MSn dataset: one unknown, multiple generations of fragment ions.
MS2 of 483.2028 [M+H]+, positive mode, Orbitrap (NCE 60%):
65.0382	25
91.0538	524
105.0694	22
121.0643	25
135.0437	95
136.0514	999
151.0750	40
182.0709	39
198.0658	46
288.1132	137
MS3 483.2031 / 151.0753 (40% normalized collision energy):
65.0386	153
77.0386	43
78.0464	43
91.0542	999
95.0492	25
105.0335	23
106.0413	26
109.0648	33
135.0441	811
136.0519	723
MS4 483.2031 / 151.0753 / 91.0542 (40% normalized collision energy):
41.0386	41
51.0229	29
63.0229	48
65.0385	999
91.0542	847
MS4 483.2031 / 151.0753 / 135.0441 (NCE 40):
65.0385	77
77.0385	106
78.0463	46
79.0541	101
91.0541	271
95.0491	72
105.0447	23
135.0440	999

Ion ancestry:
C28H27N4O4+, minus C19H16N4O2 gives C9H11O2+, minus C2H4O2 gives C7H7+
C28H27N4O4+, minus C19H16N4O2 gives C9H11O2+, minus CH4 gives C8H7O2+
Formula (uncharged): C28H26N4O4. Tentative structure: COc1cccc(CNC(=O)Cn2c3ccccc3c3ncn(Cc4ccccc4)c(=O)c32)c1OC.
